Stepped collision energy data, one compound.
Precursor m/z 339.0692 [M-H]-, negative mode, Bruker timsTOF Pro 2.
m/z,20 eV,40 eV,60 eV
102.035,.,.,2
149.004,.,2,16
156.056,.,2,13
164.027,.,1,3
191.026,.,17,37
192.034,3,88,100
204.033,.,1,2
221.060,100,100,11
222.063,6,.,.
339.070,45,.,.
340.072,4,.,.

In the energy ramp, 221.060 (C10H10ClN4-) starts as the base peak and 192.034 (C9H7ClN3-) ends as it.
Fragmentation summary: 221.060 C10H10ClN4-, 192.034 C9H7ClN3-, 156.056 C9H6N3-. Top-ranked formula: C14H17ClN4O2S. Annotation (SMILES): C=CCCS(=O)(=O)NCCc1nc(-c2ccc(Cl)cc2)n[nH]1. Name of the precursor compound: N-{2-[3-(4-chlorophenyl)-1H-1,2,4-triazol-5-yl]ethyl}but-3-ene-1-sulfonamide.
